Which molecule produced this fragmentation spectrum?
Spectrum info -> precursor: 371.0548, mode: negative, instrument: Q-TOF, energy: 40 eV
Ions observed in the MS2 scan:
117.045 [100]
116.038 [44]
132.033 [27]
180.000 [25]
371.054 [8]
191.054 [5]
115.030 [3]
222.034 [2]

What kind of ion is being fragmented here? [M-H]-. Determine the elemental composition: C13H11F3N6O2S. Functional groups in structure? sulfonamide; pyridine; trifluoromethyl. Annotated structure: O=S(=O)(c1c[nH]c2ncccc12)N1CCn2c(nnc2C(F)(F)F)C1.
